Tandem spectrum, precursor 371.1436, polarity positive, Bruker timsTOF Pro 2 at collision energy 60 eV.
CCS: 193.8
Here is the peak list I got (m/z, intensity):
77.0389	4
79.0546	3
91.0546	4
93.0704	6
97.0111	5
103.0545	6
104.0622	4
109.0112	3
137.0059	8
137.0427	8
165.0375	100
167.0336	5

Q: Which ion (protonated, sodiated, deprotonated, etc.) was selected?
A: [M+H]+
Q: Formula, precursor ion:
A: C20H23N2O3S+
Q: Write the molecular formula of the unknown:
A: C20H22N2O3S
Q: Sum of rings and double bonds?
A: 11
Q: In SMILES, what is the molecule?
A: COc1ccccc1N1CCC(NC(=O)c2cc3c(s2)CCCC3)C1=O
